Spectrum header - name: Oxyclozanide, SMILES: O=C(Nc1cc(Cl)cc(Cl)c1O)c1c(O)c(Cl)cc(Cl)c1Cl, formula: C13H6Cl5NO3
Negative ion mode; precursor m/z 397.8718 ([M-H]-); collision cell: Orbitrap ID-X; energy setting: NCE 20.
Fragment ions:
strong (>30%): 361.8934 [C13H4Cl4NO3-] 397.8698 [C13H5Cl5NO3-]
medium (5-30%): 175.9673 [C6H4Cl2NO-] 194.9173 [C6H2Cl3O-] 201.9464 [C7H2Cl2NO2-] 379.8595 [C13H3Cl5NO2-]
